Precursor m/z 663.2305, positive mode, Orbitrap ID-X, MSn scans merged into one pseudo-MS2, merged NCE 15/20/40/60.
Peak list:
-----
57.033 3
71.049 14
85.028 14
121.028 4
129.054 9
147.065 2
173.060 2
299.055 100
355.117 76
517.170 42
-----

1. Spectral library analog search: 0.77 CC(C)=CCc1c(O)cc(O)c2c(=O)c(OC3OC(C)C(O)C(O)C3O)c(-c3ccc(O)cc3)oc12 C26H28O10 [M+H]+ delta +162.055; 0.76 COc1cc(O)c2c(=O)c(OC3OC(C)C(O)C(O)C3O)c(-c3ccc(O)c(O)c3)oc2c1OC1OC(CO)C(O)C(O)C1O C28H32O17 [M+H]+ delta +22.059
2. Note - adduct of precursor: [M+H]+
3. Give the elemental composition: C32H38O15
4. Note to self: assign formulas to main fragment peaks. 517.170 C26H29O11+; 355.117 C20H19O6+; 129.054 C6H9O3+; 85.028 C4H5O2+; 71.049 C4H7O+; 57.033 C3H5O+
5. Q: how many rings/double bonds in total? 14
6. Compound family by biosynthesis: Shikimates and Phenylpropanoids > Flavonoids
7. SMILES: CC(C)=CCc1c(OC2OC(CO)C(O)C(O)C2O)cc(O)c2c(=O)c(OC3OC(C)C(O)C(O)C3O)c(-c3ccc(O)cc3)oc12
8. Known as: Epimedoside A
9. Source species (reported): Epimedium diphyllum, Vancouveria hexandra, among others
